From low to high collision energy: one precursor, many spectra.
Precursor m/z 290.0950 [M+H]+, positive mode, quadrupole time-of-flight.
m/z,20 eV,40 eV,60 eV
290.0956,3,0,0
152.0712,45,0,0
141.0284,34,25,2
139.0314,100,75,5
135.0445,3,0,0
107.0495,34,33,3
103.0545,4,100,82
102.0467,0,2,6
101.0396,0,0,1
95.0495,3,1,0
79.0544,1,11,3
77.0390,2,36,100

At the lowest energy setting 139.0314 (C8H8Cl+) is the base peak; at the highest, 77.0390 (C6H5+) is.
fragments: 152.0712 C8H10NO2+, 139.0314 C8H8Cl+, 107.0495 C7H7O+, 103.0545 C8H7+, 79.0544 C6H7+, 77.0390 C6H5+
formula: C16H16ClNO2
name: N-[1-(2-chlorophenyl)ethyl]-2-phenoxyacetamide
smiles: c1(OCC(=O)NC(C)c2ccccc2Cl)ccccc1
